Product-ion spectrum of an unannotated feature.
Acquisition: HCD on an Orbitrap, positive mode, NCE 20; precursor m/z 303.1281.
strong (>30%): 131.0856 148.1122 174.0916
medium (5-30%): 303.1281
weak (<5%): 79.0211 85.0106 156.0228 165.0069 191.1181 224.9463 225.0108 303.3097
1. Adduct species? [M+H]+
2. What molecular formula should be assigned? C15H18N4OS
3. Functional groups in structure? urea, benzene ring
4. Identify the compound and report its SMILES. CC(NC(=O)N1Cc2ccccc2CC1C)c1csnn1
